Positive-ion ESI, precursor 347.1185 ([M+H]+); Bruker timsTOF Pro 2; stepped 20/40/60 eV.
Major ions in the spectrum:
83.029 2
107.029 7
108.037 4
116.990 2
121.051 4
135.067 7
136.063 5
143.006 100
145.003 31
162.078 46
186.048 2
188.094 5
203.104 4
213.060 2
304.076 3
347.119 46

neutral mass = 346.1109
precursor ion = C16H17ClFN6+
fragments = 162.078 C7H8N5+; 143.006 C7H5ClF+; 107.029 C7H4F+
formula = C16H16ClFN6
groups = tertiary amine, aniline nitrogen, benzene ring, piperazine, aryl fluoride, aryl chloride
smiles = Fc1ccc(CN2CCN(c3nccn4cnnc34)CC2)c(Cl)c1
name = 1-[(2-chloro-4-fluorophenyl)methyl]-4-{[1,2,4]triazolo[4,3-a]pyrazin-8-yl}piperazine
